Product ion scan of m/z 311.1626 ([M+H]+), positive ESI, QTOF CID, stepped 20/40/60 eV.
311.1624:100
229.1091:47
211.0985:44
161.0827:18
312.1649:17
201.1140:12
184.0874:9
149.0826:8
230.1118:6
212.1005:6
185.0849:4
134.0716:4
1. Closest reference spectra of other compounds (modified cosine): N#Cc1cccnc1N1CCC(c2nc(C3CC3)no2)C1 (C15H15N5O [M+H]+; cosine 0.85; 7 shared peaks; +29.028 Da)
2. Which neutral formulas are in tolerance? C15H22F4O2 (-0.9 ppm), C16H18N6O (+3.6 ppm), C21H20F2 (+6.5 ppm), C15H25F3OS (-8.1 ppm), C14H28Cl2N2O (-8.2 ppm); 31 CHNOPSFCl formulas within 10 ppm
3. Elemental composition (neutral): C16H18N6O
4. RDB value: 11
5. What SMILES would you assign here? Cc1nnc(N2CCC(c3nc(C4CC4)no3)C2)c(C#N)c1C
